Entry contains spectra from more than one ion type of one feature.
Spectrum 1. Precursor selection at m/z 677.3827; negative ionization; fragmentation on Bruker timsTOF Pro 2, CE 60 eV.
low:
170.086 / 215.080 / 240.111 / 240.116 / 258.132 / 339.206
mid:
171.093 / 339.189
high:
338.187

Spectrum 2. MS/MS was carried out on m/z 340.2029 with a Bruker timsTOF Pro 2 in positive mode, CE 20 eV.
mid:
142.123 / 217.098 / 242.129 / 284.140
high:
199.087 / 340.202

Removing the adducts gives 339.1950 from 677.3827 as [2M-H]-, 339.1956 from 340.2029 as [M+H]+.
FORMULA: C20H25N3O2
FRAGMENTS: from the [M+H]+ precursor, 284.140 C16H18N3O2+, 242.129 C14H16N3O+, 217.098 C12H13N2O2+, 199.087 C12H11N2O+, 142.123 C8H16NO+
SMILES: Cc1cccc(-c2nc(C(=O)N3CCOCC3CC3CC3)c(C)[nH]2)c1
NAME: 3-(cyclopropylmethyl)-4-[5-methyl-2-(3-methylphenyl)-1H-imidazole-4-carbonyl]morpholine
